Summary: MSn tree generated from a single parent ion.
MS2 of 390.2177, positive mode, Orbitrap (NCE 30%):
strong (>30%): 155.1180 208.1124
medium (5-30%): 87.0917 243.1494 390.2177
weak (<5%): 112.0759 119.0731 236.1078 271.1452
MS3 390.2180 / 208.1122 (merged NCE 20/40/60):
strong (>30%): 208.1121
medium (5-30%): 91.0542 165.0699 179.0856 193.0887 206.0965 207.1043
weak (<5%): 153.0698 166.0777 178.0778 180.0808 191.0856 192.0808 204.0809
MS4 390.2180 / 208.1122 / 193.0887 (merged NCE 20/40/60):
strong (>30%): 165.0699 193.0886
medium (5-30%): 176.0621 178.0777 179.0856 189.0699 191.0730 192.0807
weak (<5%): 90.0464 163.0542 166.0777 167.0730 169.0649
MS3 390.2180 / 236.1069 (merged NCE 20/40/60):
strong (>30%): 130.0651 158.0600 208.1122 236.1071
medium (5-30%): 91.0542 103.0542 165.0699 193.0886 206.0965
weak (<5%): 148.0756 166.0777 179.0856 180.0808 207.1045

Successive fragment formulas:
C24H28N3O2+, minus C9H14N2O2 gives C15H14N+, minus CH3 gives C14H11N+
C24H28N3O2+, minus C8H14N2O gives C16H14NO+
Ionized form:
[M+H]+
Give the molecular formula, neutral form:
C24H27N3O2
What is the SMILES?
O=C(C1CC1)N1CCN(C(=O)C(c2ccccc2)N2CCc3ccccc32)CC1
